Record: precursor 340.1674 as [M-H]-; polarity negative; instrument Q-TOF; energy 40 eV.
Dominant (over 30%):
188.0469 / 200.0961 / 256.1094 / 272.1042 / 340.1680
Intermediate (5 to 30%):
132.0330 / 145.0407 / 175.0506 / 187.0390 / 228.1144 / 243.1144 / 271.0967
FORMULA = C19H23N3O3
SMILES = O=C(c1ccc2c(c1)[nH]c(=O)n2C1CCCC1)N1CC(O)(C2CC2)C1
